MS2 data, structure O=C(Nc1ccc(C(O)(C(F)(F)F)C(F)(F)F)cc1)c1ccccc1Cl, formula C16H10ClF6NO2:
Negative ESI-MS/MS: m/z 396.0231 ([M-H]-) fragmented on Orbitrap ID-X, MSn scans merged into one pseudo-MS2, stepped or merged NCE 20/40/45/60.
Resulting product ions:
m/z	rel. int.
396.0215	100
214.0116	48
68.9955	46
284.0140	30
41.9983	8
117.0219	8
164.0152	7
326.0191	6
